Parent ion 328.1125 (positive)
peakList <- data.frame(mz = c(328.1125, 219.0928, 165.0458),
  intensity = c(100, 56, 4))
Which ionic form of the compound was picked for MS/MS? [M+H]+. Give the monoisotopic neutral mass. 327.1053. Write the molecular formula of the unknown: C14H18FN3O3S. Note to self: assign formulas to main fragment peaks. 219.0928 C12H12FN2O+; 165.0458 C8H6FN2O+. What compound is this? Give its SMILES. CN(C1CCN(c2nc3ccc(F)cc3o2)CC1)S(C)(=O)=O. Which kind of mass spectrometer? Orbitrap ID-X. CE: NCE 20.
